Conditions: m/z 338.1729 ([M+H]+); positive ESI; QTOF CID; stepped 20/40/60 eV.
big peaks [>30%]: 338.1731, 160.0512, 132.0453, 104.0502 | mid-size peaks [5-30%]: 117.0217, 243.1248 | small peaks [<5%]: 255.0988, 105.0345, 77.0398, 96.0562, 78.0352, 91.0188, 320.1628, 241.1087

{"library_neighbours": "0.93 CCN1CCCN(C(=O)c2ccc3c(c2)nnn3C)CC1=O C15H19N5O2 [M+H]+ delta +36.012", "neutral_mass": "337.1651", "candidate_formulas": "C17H19N7O (+1.5 ppm), C13H27N3O5S (-4.5 ppm), C14H25F2N3O2S (+6.1 ppm), C11H23F4N3O4 (+9.4 ppm); 39 CHNOPSFCl formulas within 10 ppm", "formula": "C17H19N7O", "precursor_ion": "C17H20N7O+", "rdbe": "12", "smiles": "Cn1nnc2cc(C(=O)N3CCC(Nc4cccnn4)CC3)ccc21"}
